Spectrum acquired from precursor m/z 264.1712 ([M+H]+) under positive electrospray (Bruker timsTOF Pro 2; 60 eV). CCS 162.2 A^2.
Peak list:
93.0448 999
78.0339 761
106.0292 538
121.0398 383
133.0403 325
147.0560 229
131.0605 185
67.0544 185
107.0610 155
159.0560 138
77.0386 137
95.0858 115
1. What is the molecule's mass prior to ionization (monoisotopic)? 263.1634
2. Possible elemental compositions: C14H21N3O2 (+2.1 ppm), C12H26NO3P (-4.2 ppm), C13H26ClNO2 (-4.9 ppm), C9H22ClN7 (+5.3 ppm), C7H18FN9O (+7.9 ppm); 7 CHNOPSFCl formulas within 10 ppm
3. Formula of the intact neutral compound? C14H21N3O2
4. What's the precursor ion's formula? C14H22N3O2+
5. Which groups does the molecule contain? amide, alcohol, pyridine
6. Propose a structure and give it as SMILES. CNC(=O)c1cccnc1NCC1(O)CCCCC1
